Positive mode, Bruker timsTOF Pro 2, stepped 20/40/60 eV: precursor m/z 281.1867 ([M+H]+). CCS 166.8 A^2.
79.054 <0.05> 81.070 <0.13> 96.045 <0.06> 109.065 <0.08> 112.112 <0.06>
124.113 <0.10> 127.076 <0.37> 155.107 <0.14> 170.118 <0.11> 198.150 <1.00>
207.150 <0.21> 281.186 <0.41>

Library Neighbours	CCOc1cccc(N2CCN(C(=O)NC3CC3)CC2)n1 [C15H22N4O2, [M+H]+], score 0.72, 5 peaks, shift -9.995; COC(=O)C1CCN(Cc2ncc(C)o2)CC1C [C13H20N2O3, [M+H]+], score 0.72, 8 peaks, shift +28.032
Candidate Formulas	C15H24N2O3 (+2.6 ppm), C15H24F4 (-7.1 ppm), C8H21FN8O2 (+8.1 ppm); 13 CHNOPSFCl formulas within 10 ppm
Formula	C15H24N2O3
Fragments	207.150 C12H19N2O+; 198.150 C11H20NO2+; 170.118 C9H16NO2+; 155.107 C9H15O2+; 127.076 C7H11O2+; 124.113 C8H14N+; 109.065 C7H9O+; 81.070 C6H9+
Smiles	CCOC(=O)C1(C(C)C)CCN(Cc2ncc(C)o2)C1
